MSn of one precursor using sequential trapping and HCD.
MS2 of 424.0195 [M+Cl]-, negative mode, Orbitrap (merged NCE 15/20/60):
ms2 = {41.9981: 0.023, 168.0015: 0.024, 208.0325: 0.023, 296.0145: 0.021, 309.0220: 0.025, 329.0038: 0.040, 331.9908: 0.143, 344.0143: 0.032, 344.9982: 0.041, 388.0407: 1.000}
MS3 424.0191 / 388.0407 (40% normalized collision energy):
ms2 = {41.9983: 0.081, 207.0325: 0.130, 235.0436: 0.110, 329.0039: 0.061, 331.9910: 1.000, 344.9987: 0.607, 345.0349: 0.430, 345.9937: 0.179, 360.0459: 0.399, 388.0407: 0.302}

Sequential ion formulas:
C19H14Cl3FN3O-, minus ClH gives C19H13Cl2FN3O-
Anyone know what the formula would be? C19H14Cl2FN3O. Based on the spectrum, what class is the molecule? Alkaloids and derivatives / Harmala alkaloids. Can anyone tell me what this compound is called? Cipargamin. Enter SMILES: CC1Cc2c([nH]c3cc(Cl)c(F)cc23)C2(N1)C(=O)Nc1ccc(Cl)cc12.
